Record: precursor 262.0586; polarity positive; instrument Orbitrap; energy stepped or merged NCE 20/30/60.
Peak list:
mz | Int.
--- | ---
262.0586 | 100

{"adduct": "[M+Na]+", "candidate_formulas": "C13H9N3O2 (-0.4 ppm), C10H13ClF3N (+2.2 ppm), C7H15Cl2N5 (-4.5 ppm); 6 CHNOPSFCl formulas within 5 ppm", "formula": "C13H9N3O2"}
